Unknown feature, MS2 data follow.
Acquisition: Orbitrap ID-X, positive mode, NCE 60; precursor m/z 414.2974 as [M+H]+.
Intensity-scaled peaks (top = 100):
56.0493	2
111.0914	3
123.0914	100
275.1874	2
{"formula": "C22H35N7O", "smiles": "C1CN(c2cc(NCCC)ncn2)CCC1CCC(=O)NCc1c(C)nn(C)c1C"}
